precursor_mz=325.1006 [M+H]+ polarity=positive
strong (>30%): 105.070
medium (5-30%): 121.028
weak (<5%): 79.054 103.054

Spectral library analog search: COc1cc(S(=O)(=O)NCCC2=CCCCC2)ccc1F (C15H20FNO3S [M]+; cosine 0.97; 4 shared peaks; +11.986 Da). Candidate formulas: C18H16N2O2S (+0.2 ppm), C16H10F2N6 (-0.5 ppm), C11H16N8S2 (-1.9 ppm), C13H11F3N6O (-4.1 ppm), C7H19ClF2N6O2S (-4.2 ppm); 38 CHNOPSFCl formulas within 5 ppm. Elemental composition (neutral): C18H16N2O2S. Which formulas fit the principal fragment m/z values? 121.028 C7H5O2+, 105.070 C8H9+, 79.054 C6H7+. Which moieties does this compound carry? amide, benzene ring, thiazole. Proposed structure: O=C(Nc1nccs1)c1ccc(OCCc2ccccc2)cc1. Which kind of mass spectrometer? Orbitrap ID-X. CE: 60% (normalized).
